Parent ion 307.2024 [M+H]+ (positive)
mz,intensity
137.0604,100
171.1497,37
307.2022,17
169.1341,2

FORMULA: C17H26N2O3
FRAGMENTS: 171.1497 C9H19N2O+; 137.0604 C8H9O2+
GROUPS: phenol; methoxy; tertiary amine; benzene ring; piperazine
SMILES: C1CN(C2CCOCC2)CCN1Cc1ccc(O)c(OC)c1
NAME: 2-methoxy-4-{[4-(oxan-4-yl)piperazin-1-yl]methyl}phenol
INSTRUMENT: Bruker timsTOF Pro 2
COLLISION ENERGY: 20 eV
CCS: 181.2
